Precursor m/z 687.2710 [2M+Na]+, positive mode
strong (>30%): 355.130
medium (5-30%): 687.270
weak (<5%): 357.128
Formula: C17H21ClN4O
Precursor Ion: C34H42Cl2N8NaO2+
Instrument: Bruker timsTOF Pro 2
Collision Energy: 20 eV
Ccs: 280.2
